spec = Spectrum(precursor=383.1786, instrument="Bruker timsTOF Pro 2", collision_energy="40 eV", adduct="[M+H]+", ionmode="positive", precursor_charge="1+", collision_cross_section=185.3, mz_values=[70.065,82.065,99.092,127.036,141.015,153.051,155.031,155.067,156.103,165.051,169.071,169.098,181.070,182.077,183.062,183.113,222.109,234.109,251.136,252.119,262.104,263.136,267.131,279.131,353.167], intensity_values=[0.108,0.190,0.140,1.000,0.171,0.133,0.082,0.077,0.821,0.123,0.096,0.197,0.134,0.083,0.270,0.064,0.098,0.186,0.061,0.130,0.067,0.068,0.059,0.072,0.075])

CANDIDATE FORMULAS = C16H25F3N2O5 (-0.6 ppm), C19H24F2N2O4 (+2.4 ppm), C14H24F6N2O3 (+5.8 ppm), C25H22N2O2 (+8.4 ppm); 88 CHNOPSFCl formulas within 10 ppm
FORMULA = C19H24F2N2O4
PRECURSOR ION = C19H25F2N2O4+
FRAGMENTS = 234.109 C14H14F2N+; 183.062 C10H9F2O+; 169.098 C8H13N2O2+; 156.103 C8H14NO2+; 141.015 C7H3F2O+; 127.036 C7H5F2+; 99.092 C5H11N2+; 82.065 C5H8N+
SMILES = COC(=O)CCN1CCCC(NC2CCOC2c2ccc(F)c(F)c2)C1=O
